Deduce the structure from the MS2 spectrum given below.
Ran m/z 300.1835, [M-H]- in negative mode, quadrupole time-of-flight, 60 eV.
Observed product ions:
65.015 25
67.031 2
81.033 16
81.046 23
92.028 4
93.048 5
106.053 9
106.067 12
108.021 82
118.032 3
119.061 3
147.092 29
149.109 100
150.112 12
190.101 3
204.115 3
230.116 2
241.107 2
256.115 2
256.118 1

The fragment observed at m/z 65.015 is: C3HN2-. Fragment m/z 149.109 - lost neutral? C7H9N3O. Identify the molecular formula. C16H23N5O. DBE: 8. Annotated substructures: amide, pyrazole. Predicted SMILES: CC(C)n1cc(NC(=O)c2cc(C3CCCCC3)[nH]n2)cn1. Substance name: 3-cyclohexyl-N-[1-(propan-2-yl)-1H-pyrazol-4-yl]-1H-pyrazole-5-carboxamide.
